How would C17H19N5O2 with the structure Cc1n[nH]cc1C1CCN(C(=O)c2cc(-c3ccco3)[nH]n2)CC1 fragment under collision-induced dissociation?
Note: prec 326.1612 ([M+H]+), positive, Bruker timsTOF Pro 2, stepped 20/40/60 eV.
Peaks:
161.0352 999 C8H5N2O2+
326.1622 985 C17H20N5O2+
166.1346 145 C9H16N3+
106.0290 138
105.0337 116
77.0388 56
244.1087 47 C13H14N3O2+
133.0404 44 C7H5N2O+
105.0452 37 C6H5N2+
84.0810 32 C5H10N+
190.0614 23 C9H8N3O2+
78.0340 21 C5H4N+
CCS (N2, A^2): 183.7
